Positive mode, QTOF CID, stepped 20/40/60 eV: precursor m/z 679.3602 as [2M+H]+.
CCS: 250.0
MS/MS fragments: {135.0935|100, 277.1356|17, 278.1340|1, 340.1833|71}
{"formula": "C17H23F2N3O2", "fragments": "340.1833 C17H24F2N3O2+, 135.0935 C5H12FN2O+", "groups": "amide, urea, benzene ring, aryl fluoride", "smiles": "CC(NC(=O)NCC1(c2ccc(F)cc2)CCC1)C(=O)NCCF"}
